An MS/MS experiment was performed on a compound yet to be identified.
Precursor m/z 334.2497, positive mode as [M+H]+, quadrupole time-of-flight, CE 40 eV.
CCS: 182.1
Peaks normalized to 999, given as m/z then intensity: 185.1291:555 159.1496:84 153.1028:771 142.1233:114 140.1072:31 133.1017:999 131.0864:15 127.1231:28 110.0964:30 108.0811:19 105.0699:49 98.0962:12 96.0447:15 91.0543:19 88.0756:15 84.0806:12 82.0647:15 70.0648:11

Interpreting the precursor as [M+H]+ gives M = 334.2497 - 1.0073, i.e. 333.2424 Da.
Exam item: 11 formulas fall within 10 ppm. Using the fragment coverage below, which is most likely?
C19H31N3O2 +2.4 ppm, 100%
C12H28FN9O +7.0 ppm, 41%
C24H31N -9.7 ppm, 42%
Under C19H31N3O2, m/z 153.1028 reads as C8H13N2O+; under C24H31N it has no valid formula.
On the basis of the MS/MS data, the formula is C19H31N3O2 (+2.4 ppm; 6 rings and double bonds).
Major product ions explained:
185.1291 C9H17N2O2+, loss of C10H15N
159.1496 C8H19N2O+, loss of C11H13NO
153.1028 C8H13N2O+, loss of C11H19NO
142.1233 C8H16NO+, loss of C11H16N2O
133.1017 C10H13+, loss of C9H19N3O2
Suggested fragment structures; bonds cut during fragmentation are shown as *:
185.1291 *C(=O)NCC1CCN(CCOC)C1
159.1496 *NCC1CCN(CCOC)C1
153.1028 *CCN1CCC(CNC(*)=O)C1
142.1233 *CC1CCN(CCOC)C1
ID: COCCN1CCC(CNC(=O)NCc2c(C)cc(C)cc2C)C1  FORMULA: C19H31N3O2
